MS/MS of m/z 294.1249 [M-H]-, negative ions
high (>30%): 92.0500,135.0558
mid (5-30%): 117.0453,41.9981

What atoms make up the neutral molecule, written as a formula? C17H17N3O2. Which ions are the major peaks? 135.0558 C7H7N2O-, 117.0453 C7H5N2-, 92.0500 C6H6N-, 41.9981 CNO-. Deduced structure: c1cc(NC(=O)C2Cc3ccccc3CN2)ccc1C(N)=O. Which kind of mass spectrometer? Orbitrap ID-X. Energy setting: 60% (normalized).
